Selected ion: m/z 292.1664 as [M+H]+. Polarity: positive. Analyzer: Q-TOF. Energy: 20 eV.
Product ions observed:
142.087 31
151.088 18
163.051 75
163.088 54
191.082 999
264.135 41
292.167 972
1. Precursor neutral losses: C2H4 (ethylene) to 264.135
2. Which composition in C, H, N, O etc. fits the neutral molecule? C15H21N3O3
3. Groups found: amide, pyrimidine
4. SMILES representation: O=C(Cn1cnc(C2CCC2)cc1=O)NCC1CCCO1
